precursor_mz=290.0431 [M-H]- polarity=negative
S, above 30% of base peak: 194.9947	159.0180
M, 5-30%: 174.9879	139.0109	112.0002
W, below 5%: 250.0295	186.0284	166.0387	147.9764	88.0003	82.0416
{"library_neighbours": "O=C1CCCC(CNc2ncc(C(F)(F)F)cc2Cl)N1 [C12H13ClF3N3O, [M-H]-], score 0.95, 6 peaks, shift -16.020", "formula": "C10H9ClF3N5", "smiles": "FC(F)(F)c1cnc(NCCc2c[nH]nn2)c(Cl)c1", "instrument": "Bruker timsTOF Pro 2", "collision_energy": "40 eV", "ccs": "159.2"}
